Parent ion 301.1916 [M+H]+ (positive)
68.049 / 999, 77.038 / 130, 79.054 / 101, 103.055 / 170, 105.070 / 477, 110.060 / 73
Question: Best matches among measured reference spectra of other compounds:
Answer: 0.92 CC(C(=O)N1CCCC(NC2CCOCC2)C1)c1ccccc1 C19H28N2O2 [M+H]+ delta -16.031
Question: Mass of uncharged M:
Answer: 300.1838
Question: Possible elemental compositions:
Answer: C18H24N2O2 (+1.8 ppm), C15H28ClF3 (+3.9 ppm), C11H21FN8O (+7.0 ppm); 17 CHNOPSFCl formulas within 10 ppm
Question: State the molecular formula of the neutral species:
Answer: C18H24N2O2
Question: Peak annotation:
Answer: 105.070 C8H9+; 103.055 C8H7+; 79.054 C6H7+; 77.038 C6H5+; 68.049 C4H6N+
Question: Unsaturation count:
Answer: 8
Question: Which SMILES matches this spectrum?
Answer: Cc1noc(C)c1CN(CCc1ccccc1)C1CCOC1
Question: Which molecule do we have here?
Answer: N-[(3,5-dimethyl-1,2-oxazol-4-yl)methyl]-N-(2-phenylethyl)oxolan-3-amine
Question: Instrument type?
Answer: Bruker timsTOF Pro 2
Question: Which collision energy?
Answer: 60 eV
Question: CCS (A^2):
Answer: 166.5
